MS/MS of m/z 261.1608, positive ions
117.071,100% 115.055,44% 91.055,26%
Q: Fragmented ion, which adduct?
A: [M+H]+
Q: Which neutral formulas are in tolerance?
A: C14H25ClO2 (-3.0 ppm), C15H20N2O2 (+4.0 ppm), C10H21ClN6 (+7.3 ppm), C10H20F4N2O (+9.0 ppm), C10H18F2N6 (-9.9 ppm); 10 CHNOPSFCl formulas within 10 ppm
Q: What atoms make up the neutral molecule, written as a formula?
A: C15H20N2O2
Q: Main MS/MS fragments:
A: 117.071 C9H9+; 115.055 C9H7+; 91.055 C7H7+
Q: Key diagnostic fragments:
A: 91.055 = benzyl/tropylium
Q: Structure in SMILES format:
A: CC1OCCN(CC=Cc2ccccc2)C1C(N)=O
Q: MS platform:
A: Bruker timsTOF Pro 2
Q: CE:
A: 20/40/60 eV combined
Q: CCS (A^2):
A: 164.3
